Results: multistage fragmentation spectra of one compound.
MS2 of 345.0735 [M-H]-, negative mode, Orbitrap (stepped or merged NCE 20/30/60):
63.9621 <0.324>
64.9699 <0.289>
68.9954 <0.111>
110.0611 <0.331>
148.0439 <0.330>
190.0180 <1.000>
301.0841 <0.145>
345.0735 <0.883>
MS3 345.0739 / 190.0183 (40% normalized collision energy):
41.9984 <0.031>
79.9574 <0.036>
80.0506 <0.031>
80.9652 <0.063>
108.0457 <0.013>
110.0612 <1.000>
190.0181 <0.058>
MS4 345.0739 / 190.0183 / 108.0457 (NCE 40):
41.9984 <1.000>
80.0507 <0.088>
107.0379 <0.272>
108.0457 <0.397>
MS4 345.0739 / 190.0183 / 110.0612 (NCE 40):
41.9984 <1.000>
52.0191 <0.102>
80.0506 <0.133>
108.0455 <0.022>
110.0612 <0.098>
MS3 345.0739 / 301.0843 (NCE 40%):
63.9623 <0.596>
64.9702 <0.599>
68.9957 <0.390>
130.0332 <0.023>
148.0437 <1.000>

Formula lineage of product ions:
C11H16F3N2O5S-, minus C5H8F3NO gives C6H8NO4S-, minus H2O3S gives C6H6NO-
C11H16F3N2O5S-, minus C5H8F3NO gives C6H8NO4S-, minus O3S gives C6H8NO-
C11H16F3N2O5S-, minus CO2 gives C10H16F3N2O3S-
1. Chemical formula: C11H17F3N2O5S
2. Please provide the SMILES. O=C(O)C1CCCN(S(=O)(=O)N2CCC(O)(C(F)(F)F)C2)C1
